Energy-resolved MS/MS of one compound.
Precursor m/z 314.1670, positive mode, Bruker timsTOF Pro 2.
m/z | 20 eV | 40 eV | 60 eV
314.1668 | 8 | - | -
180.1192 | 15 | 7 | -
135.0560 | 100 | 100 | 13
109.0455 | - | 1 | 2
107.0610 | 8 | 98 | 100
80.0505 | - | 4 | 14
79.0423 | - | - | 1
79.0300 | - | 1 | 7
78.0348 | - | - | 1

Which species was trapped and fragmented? [M+H]+
Composition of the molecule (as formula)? C18H20FN3O
Annotated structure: O=C(CCc1ccncn1)N1CCC(Cc2ccc(F)cc2)C1
